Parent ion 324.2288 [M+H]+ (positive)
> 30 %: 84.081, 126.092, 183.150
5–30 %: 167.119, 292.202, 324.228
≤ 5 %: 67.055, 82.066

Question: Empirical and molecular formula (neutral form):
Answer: C17H29N3O3
Question: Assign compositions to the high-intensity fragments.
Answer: 183.150 C10H19N2O+, 126.092 C7H12NO+, 84.081 C5H10N+
Question: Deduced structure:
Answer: COC1(CNC(=O)N2CCCC2CN(C(C)=O)C2CC2)CCC1
Question: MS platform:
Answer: Bruker timsTOF Pro 2
Question: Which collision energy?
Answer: stepped 20/40/60 eV
Question: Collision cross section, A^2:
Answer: 178.3
